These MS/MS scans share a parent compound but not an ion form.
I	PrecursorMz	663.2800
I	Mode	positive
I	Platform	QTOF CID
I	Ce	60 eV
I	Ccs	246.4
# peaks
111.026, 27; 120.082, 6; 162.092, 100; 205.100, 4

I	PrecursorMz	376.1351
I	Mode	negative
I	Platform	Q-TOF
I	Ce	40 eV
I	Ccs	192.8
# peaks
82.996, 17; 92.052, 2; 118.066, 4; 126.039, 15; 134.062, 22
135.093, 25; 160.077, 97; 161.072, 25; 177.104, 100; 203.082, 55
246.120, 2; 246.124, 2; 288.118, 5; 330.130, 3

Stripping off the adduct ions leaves 331.1364 from 663.2800 as [2M+H]+, 331.1369 from 376.1351 as [M+HCOO]-.
FORMULA	C17H21N3O2S
FRAGMENTS	from the [M+HCOO]- precursor, 203.082 C11H11N2O2-, 177.104 C10H13N2O-, 161.072 C9H9N2O-, 160.077 C10H10NO-, 135.093 C8H11N2-
SMILES	CC(=O)Nc1cccc(C(C)NC(=O)NC(C)c2cccs2)c1
